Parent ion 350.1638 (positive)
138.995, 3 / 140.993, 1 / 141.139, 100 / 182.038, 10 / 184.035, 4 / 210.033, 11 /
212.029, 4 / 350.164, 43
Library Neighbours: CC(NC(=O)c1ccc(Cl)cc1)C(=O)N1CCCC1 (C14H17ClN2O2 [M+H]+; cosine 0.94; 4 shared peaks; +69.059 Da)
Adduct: [M+H]+
Formula: C18H24ClN3O2
Fragments: 210.033 C10H9ClNO2+, 182.038 C9H9ClNO+, 141.139 C8H17N2+, 138.995 C7H4ClO+
Groups: amide; tertiary amine; benzene ring; piperazine; aryl chloride
Smiles: CC(NC(=O)c1ccc(Cl)cc1)C(=O)N1CCN(C2CCC2)CC1
Instrument: Bruker timsTOF Pro 2
Collision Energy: 20 eV
Ccs: 181.5
